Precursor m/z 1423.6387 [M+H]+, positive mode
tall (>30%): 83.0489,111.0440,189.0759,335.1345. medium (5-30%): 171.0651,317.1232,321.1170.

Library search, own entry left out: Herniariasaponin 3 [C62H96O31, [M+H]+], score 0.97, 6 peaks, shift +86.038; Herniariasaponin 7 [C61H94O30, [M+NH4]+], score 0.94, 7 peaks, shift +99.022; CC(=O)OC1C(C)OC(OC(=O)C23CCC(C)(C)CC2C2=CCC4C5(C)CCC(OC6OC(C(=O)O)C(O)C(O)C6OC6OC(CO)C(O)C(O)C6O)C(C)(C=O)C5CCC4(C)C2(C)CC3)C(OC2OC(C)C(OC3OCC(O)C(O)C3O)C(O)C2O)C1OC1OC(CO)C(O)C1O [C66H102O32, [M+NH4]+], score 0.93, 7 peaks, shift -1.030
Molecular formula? C66H102O33
Fragment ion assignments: 189.0759 C8H13O5+, 171.0651 C8H11O4+, 83.0489 C5H7O+
So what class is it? Terpene glycosides
NPClassifier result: Terpenoids; Triterpenoids
Compound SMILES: O(C1OC(CO)C(O)C(O)C1O)C1C(OC2CCC3(C)C(CCC4(C)C3CC=C3C5CC(C)(C)CCC5(C(=O)OC5OC(C)C(OC(C)=O)C(OC6OC(CO)C(O)C6O)C5OC5OC(C)C(OC6OCC(O)C(O)C6O)C(O)C5O)C(O)CC34C)C2(C)C=O)OC(C(=O)O)C(O)C1O
Instrument: Orbitrap ID-X
Which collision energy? stepped or merged NCE 15/20/60
